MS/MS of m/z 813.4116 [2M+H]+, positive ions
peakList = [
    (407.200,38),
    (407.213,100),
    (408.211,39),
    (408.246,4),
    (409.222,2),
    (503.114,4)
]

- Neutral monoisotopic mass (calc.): 406.2005
- What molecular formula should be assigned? C23H26N4O3
- Instrument: Bruker timsTOF Pro 2
- Energy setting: 20 eV
